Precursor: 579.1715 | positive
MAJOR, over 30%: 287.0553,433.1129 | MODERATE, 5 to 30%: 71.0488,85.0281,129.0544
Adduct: [M+H]+. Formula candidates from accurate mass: C20H36ClN2O13P (-0.2 ppm), C27H30O14 (+1.2 ppm), C24H42Cl2FO4PS2 (+3.3 ppm), C25H33ClF2N2O7S (-3.9 ppm); 400 CHNOPSFCl formulas within 5 ppm. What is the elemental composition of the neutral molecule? C27H30O14. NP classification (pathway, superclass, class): Shikimates and Phenylpropanoids; Flavonoids. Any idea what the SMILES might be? CC1OC(Oc2cc(O)c3c(=O)c(OC4OC(C)C(O)C(O)C4O)c(-c4ccc(O)cc4)oc3c2)C(O)C(O)C1O. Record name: Kaempferitrin. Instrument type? Orbitrap ID-X. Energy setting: NCE 20.
